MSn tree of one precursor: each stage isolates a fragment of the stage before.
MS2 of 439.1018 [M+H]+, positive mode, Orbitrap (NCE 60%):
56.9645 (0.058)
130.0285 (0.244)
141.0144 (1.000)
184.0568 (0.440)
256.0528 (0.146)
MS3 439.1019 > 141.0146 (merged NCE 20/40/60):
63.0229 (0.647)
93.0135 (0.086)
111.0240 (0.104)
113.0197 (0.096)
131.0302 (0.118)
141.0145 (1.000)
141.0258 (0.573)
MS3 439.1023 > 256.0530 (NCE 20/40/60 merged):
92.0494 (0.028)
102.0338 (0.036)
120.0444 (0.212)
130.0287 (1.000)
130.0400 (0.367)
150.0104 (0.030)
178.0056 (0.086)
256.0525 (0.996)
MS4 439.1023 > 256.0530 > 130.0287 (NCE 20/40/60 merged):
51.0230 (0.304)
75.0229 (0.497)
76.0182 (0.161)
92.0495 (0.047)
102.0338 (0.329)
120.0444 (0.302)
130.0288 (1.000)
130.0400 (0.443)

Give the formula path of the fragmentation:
C24H18ClF2N2O2+ -(C17H15ClN2O)-> C7H3F2O+
MolecularFormula: C24H17ClF2N2O2
Identify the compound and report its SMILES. C1CN(C(=O)c2ccc(F)c(F)c2)C2(c3ccc(Cl)c(C)c3)c3ccccc3C(=O)N12
Record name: (R)-VU 6008667
